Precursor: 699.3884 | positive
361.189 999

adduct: [2M+Na]+
formula: C21H26N2O2
fragments: 361.189 C21H26N2NaO2+
instrument: Bruker timsTOF Pro 2
collision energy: stepped 20/40/60 eV
ccs: 264.0
